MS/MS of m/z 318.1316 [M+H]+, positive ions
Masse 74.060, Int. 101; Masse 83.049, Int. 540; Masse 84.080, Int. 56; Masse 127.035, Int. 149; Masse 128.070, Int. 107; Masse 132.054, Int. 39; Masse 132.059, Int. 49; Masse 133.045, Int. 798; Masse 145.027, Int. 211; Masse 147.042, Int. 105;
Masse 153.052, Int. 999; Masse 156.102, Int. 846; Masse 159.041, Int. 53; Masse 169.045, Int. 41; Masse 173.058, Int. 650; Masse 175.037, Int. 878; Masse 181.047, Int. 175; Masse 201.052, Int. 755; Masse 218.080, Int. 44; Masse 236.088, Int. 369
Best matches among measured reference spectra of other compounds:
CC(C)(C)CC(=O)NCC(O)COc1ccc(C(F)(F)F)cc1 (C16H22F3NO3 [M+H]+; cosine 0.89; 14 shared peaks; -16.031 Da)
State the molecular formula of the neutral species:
C15H18F3NO3
Write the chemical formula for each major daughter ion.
128.070 C6H10NO2+, 127.035 C7H5F2+, 84.080 C5H10N+, 83.049 C5H7O+, 74.060 C3H8NO+
Anyone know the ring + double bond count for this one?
6
Proposed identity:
N-{2-hydroxy-3-[4-(trifluoromethyl)phenoxy]propyl}cyclobutanecarboxamide
Structural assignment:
O=C(NCC(O)COc1ccc(C(F)(F)F)cc1)C1CCC1
Instrument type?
Bruker timsTOF Pro 2
CE:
40 eV
CCS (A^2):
176.4
